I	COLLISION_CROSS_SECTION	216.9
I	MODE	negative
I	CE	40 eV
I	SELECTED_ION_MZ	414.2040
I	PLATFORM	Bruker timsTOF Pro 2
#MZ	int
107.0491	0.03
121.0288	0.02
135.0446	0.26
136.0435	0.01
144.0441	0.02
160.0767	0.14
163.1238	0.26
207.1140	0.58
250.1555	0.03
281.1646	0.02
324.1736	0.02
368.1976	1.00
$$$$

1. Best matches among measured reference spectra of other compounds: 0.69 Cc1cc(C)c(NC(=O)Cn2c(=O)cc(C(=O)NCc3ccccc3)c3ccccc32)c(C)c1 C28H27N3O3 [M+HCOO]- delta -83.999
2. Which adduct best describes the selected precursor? [M+HCOO]-
3. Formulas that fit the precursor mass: C14H33ClN5O2P (-0.7 ppm), C21H27N3O3 (+1.5 ppm), C11H25F6N7 (-4.8 ppm); 45 CHNOPSFCl formulas within 10 ppm
4. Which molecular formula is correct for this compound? C21H27N3O3
5. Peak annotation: 368.1976 C21H26N3O3-; 207.1140 C11H15N2O2-; 163.1238 C10H15N2-
6. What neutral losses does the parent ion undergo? CH2O2 (formic acid from the adduct) to 368.1976
7. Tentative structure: c1c(O)cccc1C1CN(C(=O)c2cn(C)nc2C2CCCCC2)CCO1
